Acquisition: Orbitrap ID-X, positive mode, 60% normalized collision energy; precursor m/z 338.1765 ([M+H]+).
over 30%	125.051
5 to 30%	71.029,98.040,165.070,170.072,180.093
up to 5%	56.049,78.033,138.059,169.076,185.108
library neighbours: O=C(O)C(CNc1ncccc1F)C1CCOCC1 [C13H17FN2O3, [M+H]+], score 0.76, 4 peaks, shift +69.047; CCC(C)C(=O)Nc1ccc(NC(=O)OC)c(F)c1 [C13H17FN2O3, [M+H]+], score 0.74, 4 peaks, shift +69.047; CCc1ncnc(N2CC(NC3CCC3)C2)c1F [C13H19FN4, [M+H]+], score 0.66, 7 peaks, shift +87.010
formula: C19H20FN5
precursor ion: C19H21FN5+
rdbe: 12
smiles: C1C(n2c(C3CC3)nc3ccccc32)CN1c1ncnc(CC)c1F
